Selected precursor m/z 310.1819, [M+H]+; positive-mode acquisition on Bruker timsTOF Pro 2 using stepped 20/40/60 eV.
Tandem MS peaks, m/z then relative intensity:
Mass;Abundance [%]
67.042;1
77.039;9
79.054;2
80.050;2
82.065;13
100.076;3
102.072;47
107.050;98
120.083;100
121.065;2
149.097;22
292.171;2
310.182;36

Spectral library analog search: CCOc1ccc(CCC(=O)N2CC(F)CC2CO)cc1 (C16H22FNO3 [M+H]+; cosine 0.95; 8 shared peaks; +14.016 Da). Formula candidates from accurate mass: C17H24FNO3 (+1.9 ppm), C14H29Cl2N3 (+2.5 ppm), C12H22F3N5O (-9.8 ppm); 20 CHNOPSFCl formulas within 10 ppm. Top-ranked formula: C17H24FNO3. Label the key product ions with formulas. 120.083 C5H11FNO+; 107.050 C7H7O+; 102.072 C5H9FN+. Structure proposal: CCCOc1ccc(CCC(=O)N2CC(F)CC2CO)cc1. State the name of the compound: 1-[(2S,4S)-4-fluoro-2-(hydroxymethyl)pyrrolidin-1-yl]-3-(4-propoxyphenyl)propan-1-one.
